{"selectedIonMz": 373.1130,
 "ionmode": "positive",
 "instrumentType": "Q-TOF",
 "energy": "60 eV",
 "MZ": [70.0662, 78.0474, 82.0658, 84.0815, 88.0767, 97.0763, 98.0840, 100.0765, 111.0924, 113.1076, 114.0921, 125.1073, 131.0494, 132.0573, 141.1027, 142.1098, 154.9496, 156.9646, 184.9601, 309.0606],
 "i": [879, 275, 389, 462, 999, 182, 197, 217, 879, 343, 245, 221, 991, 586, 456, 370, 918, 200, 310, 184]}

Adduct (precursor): [M+H]+. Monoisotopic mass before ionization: 372.1049. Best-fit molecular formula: C16H25BrN2O3. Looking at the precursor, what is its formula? C16H26BrN2O3+. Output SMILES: O(CC(O)CN1CCN(CCO)C(C)C1)c1cccc(Br)c1.
